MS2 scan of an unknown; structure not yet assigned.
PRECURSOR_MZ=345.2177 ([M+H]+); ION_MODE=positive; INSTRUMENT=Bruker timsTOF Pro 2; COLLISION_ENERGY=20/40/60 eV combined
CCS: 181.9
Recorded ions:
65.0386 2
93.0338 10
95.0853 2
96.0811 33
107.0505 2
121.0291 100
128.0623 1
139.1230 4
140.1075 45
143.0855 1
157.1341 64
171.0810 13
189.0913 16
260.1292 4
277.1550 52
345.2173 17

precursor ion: C20H29N2O3+
fragments: 277.1550 C15H21N2O3+; 157.1341 C8H17N2O+; 140.1075 C8H14NO+; 121.0291 C7H5O2+; 96.0811 C6H10N+
formula: C20H28N2O3
rdbe: 8
groups: amide, benzene ring, piperidine
smiles: NC(=O)CCC1CCCN(C(=O)c2ccccc2OC2CCCC2)C1
name: 3-{1-[2-(cyclopentyloxy)benzoyl]piperidin-3-yl}propanamide
